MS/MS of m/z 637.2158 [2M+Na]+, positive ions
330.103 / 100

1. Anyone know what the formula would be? C15H15F2N3O2
2. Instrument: Bruker timsTOF Pro 2
3. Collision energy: 40 eV
4. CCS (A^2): 225.4
